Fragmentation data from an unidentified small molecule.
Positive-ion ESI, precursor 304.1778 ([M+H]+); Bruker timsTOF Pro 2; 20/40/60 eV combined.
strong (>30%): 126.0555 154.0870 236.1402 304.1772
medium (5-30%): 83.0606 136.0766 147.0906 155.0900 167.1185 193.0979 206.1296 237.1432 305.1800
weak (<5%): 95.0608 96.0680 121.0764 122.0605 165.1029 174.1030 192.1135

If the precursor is [M+H]+, then M = 304.1778 - 1.0073 = 303.1705 Da.
10 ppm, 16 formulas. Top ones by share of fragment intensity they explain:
C12H22FN5O3 -0.5 ppm, 48%
C13H26N3O3P -2.2 ppm, 49%
C15H21N5O2 +3.3 ppm, 85%
Scoring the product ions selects C15H21N5O2 (mass error +3.3 ppm, RDBE 8).
Diagnostic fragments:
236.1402 C12H18N3O2+, loss of C3H4N2
193.0979 C10H13N2O2+, loss of C5H9N3
154.0870 C8H12NO2+, loss of C7H10N4
126.0555 C6H8NO2+, loss of C9H14N4
83.0606 C4H7N2+, loss of C11H15N3O2
Which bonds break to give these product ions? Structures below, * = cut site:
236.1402 *CCNC(=O)C1CCCOC1c1nccn1C
193.0979 *C(=O)C1CCCOC1c1nccn1C
154.0870 *CCNC(=O)C1CCCOC1*
126.0555 *NC(=O)C1CCCOC1*
Compound: Cn1ccnc1C1OCCCC1C(=O)NCCn1ccnc1; Formula: C15H21N5O2
